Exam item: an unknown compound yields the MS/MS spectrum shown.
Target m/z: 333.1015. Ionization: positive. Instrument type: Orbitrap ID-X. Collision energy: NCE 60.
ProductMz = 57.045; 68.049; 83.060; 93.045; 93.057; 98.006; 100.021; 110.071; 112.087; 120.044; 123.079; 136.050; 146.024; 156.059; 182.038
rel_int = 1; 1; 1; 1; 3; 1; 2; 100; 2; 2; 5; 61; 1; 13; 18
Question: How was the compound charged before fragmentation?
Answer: [M+H]+
Question: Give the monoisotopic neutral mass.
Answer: 332.0943
Question: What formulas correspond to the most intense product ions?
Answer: 182.038 C7H8N3OS+, 136.050 C6H6N3O+, 110.071 C5H8N3+
Question: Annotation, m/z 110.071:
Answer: C5H8N3+
Question: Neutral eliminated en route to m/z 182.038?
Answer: C8H9NO2
Question: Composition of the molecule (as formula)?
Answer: C15H16N4O3S
Question: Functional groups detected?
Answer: ester; methoxy; urea; thioether; benzene ring; pyrazole
Question: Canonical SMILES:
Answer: O(C)C(=O)c1ccc(NC(=O)Nc2c3c(nn2C)CSC3)cc1
Question: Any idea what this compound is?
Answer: methyl 4-{[(2-methyl-2,6-dihydro-4H-thieno[3,4-c]pyrazol-3-yl)carbamoyl]amino}benzoate
